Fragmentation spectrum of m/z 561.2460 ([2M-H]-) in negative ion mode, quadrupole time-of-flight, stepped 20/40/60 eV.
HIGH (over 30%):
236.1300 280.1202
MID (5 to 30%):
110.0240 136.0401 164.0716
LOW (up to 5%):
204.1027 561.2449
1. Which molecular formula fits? C14H19NO5
2. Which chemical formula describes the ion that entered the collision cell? C28H37N2O10-
3. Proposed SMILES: COC1(C)CC(NC(=O)c2ccc(C(=O)O)o2)C1(C)C
